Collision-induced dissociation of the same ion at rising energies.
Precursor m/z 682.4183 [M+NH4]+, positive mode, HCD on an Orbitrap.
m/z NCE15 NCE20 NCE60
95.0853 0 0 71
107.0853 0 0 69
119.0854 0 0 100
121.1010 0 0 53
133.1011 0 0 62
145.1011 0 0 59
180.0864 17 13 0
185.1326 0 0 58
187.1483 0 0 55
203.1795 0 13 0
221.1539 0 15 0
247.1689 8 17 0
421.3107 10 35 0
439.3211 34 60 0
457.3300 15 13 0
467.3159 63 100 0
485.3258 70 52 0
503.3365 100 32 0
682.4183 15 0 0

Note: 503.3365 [C30H47O6+] is the top peak at low CE, replaced by 119.0854 [C9H11+] once the energy is high.
formula: C36H56O11
smiles: CC1(C)CCC2(C(=O)OC3OC(CO)C(O)C(O)C3O)CCC3(C)C(=CCC4C5(C)CCC(O)C(C)(C(=O)O)C5CCC43C)C2C1O
name: Ilexhainanoside D
